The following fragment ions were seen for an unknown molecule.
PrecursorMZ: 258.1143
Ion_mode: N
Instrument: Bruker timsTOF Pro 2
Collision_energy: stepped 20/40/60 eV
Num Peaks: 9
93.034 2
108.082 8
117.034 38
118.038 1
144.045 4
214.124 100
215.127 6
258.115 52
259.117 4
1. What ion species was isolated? [M-H]-
2. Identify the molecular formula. C15H17NO3
3. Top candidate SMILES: O=C(O)C1CCCN(Cc2cc3ccccc3o2)C1
